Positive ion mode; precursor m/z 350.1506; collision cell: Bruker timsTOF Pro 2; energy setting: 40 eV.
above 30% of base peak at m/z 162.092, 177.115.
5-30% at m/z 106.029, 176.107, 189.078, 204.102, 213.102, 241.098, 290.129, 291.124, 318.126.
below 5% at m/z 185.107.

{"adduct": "[M+H]+", "formula": "C20H19N3O3", "groups": "amide; methoxy; benzene ring; pyridine", "smiles": "COc1ccc(C)c2c1N(C(=O)c1cc(-c3cccnc3)on1)CCC2"}
